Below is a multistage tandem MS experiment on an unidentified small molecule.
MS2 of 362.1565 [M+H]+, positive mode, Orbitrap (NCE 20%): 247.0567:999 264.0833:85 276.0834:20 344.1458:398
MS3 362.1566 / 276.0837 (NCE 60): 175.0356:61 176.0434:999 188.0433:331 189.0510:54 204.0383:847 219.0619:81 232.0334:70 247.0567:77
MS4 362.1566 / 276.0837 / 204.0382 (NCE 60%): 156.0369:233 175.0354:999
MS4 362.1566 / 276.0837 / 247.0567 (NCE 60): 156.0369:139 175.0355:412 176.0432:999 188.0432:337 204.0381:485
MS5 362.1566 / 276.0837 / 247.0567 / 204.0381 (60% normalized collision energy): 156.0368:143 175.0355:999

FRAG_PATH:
C20H22F2NO3+, minus C5H10O gives C15H12F2NO2+, minus C3H6NO gives C12H6F2O+
C20H22F2NO3+, minus C5H10O gives C15H12F2NO2+, minus CH3N gives C14H9F2O2+, minus C2H3O gives C12H6F2O+
Suggest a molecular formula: C20H21F2NO3. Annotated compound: 2',3-difluoro-N-[2-(1-hydroxycyclobutyl)ethyl]-4'-methoxy-[1,1'-biphenyl]-4-carboxamide. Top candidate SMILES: COc1ccc(-c2ccc(C(=O)NCCC3(O)CCC3)c(F)c2)c(F)c1.
